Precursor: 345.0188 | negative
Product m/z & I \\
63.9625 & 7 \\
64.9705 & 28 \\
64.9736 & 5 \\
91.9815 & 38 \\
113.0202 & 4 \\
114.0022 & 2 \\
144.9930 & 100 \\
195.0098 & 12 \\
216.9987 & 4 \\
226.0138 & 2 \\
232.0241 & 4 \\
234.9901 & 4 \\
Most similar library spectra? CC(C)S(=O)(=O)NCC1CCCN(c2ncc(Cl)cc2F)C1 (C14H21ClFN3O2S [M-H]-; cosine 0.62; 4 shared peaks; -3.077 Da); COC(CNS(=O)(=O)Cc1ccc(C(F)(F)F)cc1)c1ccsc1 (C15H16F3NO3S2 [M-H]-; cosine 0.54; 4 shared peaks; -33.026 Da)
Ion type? [M-H]-
Monoisotopic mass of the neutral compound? 346.0257
Empirical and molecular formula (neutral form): C13H12F2N2O3S2
Label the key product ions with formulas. 91.9815 CH2NO2S-; 64.9705 HO2S-; 63.9625 O2S-
So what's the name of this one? N-(3,4-difluorophenyl)-N-methyl-4-(methylsulfamoyl)thiophene-2-carboxamide
In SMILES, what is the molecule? CNS(=O)(=O)c1csc(C(=O)N(C)c2ccc(F)c(F)c2)c1
Instrument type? Bruker timsTOF Pro 2
CE: 40 eV
Collision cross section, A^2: 173.9
